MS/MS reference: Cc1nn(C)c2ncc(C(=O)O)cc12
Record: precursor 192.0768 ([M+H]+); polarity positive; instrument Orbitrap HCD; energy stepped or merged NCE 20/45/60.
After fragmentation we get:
{"mz_values": [51.0227, 78.0336, 80.0493, 96.0442, 105.0446, 107.0603, 133.0634, 146.0713, 148.0869, 164.0819, 192.0768], "intensity_values": [0.03, 0.09, 0.05, 0.07, 0.02, 0.05, 0.03, 0.11, 0.06, 0.24, 1.00], "ann": ["", "", "", "", "", "", "C7H7N3+", "C8H8N3+", "C8H10N3+", "C8H10N3O+", "C9H10N3O2+"]}
